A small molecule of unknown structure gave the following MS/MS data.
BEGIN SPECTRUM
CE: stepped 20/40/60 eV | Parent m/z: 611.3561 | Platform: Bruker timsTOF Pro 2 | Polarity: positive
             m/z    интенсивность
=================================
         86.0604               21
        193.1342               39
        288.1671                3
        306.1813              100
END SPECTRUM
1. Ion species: [2M+H]+
2. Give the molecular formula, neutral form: C16H23N3O3
3. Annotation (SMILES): COc1ccccc1N1CCN(C(=O)C2CC(O)CN2)CC1
